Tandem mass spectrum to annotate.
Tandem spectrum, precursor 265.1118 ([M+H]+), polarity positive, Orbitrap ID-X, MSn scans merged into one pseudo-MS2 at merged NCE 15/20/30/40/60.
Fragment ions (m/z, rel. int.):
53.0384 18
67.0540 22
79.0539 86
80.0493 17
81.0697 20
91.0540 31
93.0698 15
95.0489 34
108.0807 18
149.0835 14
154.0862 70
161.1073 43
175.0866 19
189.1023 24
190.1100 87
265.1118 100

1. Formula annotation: C12H16N4OS
2. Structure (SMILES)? CSCc1cn(Cc2noc3c2CCCC3)nn1
3. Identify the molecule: 3-({4-[(methylsulfanyl)methyl]-1H-1,2,3-triazol-1-yl}methyl)-4,5,6,7-tetrahydro-1,2-benzoxazole
